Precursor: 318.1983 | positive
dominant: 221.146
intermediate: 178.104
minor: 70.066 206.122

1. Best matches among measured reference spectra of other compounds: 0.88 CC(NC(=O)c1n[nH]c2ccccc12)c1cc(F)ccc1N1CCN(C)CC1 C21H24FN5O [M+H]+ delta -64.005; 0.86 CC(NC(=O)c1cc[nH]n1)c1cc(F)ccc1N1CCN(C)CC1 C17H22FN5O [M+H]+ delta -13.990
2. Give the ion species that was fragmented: [M+H]+
3. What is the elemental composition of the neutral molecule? C18H24FN3O
4. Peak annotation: 221.146 C13H18FN2+; 178.104 C11H13FN+
5. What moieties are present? secondary amine, tertiary amine, aniline nitrogen, benzene ring, piperazine, furan, aryl fluoride
6. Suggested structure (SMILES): CC(NCc1ccco1)c1cc(F)ccc1N1CCN(C)CC1
7. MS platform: Bruker timsTOF Pro 2
8. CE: 20 eV
9. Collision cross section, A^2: 169.8
